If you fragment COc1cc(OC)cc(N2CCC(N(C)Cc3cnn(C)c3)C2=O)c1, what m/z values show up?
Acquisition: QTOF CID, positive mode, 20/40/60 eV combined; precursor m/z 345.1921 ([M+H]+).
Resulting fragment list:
95.061 (100, C5H7N2+), 263.140 (32, C14H19N2O3+), 178.087 (11, C10H12NO2+), 345.192 (7, C18H25N4O3+), 121.065 (5, C8H9O+), 136.052 (3), 147.068 (3), 163.063 (3), 249.124 (2, C13H17N2O3+), 91.054 (2, C7H7+), 260.140 (2)
CCS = 180.0
